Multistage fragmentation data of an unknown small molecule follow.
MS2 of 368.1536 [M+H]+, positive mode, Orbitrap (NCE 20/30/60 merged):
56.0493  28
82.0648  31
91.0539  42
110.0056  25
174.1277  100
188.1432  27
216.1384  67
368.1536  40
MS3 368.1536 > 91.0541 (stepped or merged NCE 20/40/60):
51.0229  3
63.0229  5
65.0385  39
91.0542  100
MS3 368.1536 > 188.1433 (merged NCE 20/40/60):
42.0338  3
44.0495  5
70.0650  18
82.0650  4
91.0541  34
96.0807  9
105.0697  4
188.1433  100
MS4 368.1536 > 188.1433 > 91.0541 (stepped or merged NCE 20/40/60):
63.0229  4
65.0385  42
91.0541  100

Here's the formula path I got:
C19H22N5OS+ -(C12H15N5OS)-> C7H7+
C19H22N5OS+ -(C6H4N4OS)-> C13H18N+ -(C6H11N)-> C7H7+
- Neutral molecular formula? C19H21N5OS
- In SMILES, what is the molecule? O=C(Cn1nnnc1-c1ccsc1)N1CCC(Cc2ccccc2)CC1
